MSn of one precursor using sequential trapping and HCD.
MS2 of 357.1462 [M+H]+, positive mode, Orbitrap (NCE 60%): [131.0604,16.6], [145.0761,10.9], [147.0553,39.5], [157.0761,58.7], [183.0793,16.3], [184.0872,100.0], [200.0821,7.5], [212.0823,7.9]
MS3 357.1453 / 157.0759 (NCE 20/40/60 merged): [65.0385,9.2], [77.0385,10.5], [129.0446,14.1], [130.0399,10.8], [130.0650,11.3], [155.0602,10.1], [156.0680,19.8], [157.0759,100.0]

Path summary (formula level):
C20H17N6O+, minus C10H8N4O gives C10H9N2+
- What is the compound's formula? C20H16N6O
- Candidate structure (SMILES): O=c1ccc(-c2ccncc2)nn1C1CN(c2cnc3ccccc3n2)C1
